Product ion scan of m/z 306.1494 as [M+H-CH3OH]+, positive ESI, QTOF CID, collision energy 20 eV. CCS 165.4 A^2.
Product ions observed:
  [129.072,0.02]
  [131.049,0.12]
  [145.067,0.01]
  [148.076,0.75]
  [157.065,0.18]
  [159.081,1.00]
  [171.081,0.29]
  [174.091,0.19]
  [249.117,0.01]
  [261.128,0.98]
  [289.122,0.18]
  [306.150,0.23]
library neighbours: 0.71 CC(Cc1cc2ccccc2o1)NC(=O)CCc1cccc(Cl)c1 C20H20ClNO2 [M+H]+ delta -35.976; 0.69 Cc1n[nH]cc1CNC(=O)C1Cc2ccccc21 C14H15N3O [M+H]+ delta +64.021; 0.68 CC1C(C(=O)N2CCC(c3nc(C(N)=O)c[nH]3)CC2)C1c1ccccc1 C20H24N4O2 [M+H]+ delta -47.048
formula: C21H23NO3
fragments: 289.122 C20H17O2+, 174.091 C11H12NO+, 159.081 C11H11O+, 157.065 C11H9O+, 148.076 C9H10NO+, 131.049 C9H7O+
neutral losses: H3N (ammonia) to 289.122
smiles: COCc1cccc(CC(=O)NC(C)c2oc3ccccc3c2C)c1
